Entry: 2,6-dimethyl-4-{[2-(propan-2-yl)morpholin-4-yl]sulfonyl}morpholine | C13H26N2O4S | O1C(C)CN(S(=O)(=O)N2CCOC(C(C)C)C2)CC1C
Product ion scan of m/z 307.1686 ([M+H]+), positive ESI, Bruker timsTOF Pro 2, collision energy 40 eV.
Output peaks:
(70.0655,10) = C4H8N+
(84.0445,9) = C4H6NO+
(84.0810,10) = C5H10N+
(86.0604,8) = C4H8NO+
(94.0654,8) = C6H8N+
(96.0813,15) = C6H10N+
(98.0967,37) = C6H12N+
(112.0763,100) = C6H10NO+
(114.0917,52) = C6H12NO+
(128.1077,8) = C7H14NO+
(136.0073,78) = C3H6NO3S+
(150.0226,9) = C4H8NO3S+
